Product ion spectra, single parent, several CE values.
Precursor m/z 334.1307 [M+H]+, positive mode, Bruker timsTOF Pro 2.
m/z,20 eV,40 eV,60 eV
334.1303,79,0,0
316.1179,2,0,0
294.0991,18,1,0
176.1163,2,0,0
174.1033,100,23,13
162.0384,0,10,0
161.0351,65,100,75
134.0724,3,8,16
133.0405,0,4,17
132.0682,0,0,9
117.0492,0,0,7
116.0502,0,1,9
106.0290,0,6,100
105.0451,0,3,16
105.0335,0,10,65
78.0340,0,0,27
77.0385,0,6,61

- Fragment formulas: 174.1033 C10H12N3+; 161.0351 C8H5N2O2+; 134.0724 C7H8N3+; 133.0405 C7H5N2O+; 105.0451 C6H5N2+; 105.0335 C7H5O+; 77.0385 C6H5+
- From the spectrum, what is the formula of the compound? C18H15N5O2
- Deduced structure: Cc1ccn(-c2cccc(NC(=O)c3cc(-c4ccco4)[nH]n3)c2)n1
- Which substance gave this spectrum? 5-(furan-2-yl)-N-[3-(3-methyl-1H-pyrazol-1-yl)phenyl]-1H-pyrazole-3-carboxamide
